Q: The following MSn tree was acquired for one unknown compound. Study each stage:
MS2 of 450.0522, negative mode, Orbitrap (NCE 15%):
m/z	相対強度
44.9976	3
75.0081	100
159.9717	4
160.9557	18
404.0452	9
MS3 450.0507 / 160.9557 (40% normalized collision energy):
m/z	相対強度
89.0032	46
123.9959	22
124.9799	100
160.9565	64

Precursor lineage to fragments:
C21H18Cl2NO6-, minus C15H15NO5 gives C6H3Cl2O-
Adduct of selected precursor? [M+HCOO]-. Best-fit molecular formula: C20H17Cl2NO4. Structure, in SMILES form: O=C(COc1ccc(Cl)cc1Cl)NCC(O)c1ccc(-c2ccco2)cc1.
